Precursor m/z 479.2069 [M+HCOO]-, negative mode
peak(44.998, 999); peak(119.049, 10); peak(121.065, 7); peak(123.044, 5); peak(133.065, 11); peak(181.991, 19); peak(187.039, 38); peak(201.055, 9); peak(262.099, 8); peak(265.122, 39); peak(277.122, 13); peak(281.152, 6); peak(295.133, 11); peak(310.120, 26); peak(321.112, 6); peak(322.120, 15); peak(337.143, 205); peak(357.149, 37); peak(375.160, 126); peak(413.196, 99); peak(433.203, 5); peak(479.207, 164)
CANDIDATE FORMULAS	C15H31ClN10OS (-1.1 ppm), C24H31FO6 (-4.1 ppm), C25H29F3O3 (+4.2 ppm); 75 CHNOPSFCl formulas within 5 ppm
FORMULA	C24H31FO6
PRECURSOR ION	C25H32FO8-
FRAGMENTS	413.196 C24H29O6-, 337.143 C21H21O4-
CLASS	Steroids and steroid derivatives / Hydroxysteroids
NAME	Triamcinolone acetonide
SMILES	CC1(C)OC2CC3C4CCC5=CC(=O)C=CC5(C)C4(F)C(O)CC3(C)C2(C(=O)CO)O1
INSTRUMENT	Orbitrap ID-X
COLLISION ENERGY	stepped or merged NCE 20/30/60
